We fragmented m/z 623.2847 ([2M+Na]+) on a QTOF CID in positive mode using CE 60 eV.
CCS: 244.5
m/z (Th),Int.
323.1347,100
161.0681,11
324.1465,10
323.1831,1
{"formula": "C17H20N2O3", "precursor_ion": "C34H40N4NaO6+", "fragments": "161.0681 C7H10N2NaO+", "smiles": "COc1ccc(CCC(=O)Nc2nc(C)ccc2OC)cc1", "name": "N-(3-methoxy-6-methylpyridin-2-yl)-3-(4-methoxyphenyl)propanamide"}
